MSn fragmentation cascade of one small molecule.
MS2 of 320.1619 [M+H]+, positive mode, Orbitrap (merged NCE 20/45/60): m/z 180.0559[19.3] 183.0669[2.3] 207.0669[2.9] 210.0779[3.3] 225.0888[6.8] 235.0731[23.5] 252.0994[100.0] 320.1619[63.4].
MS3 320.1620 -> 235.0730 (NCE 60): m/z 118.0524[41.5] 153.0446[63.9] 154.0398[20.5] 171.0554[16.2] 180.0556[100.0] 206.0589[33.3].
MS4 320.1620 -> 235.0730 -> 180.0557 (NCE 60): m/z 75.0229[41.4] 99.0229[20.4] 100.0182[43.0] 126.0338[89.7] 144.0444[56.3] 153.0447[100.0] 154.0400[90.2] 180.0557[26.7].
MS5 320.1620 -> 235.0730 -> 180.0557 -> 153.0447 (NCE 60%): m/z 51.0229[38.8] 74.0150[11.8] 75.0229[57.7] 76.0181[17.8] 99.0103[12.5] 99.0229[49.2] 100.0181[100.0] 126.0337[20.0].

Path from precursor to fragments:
C17H18N7+ -(C5H11N)-> C12H7N6+ -(CHN3)-> C11H6N3+ -(CHN)-> C10H5N2+
Proposed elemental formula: C17H17N7
What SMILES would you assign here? Nc1ncnc2c1c(-c1cnc3[nH]ccc3c1)nn2C1CCCC1
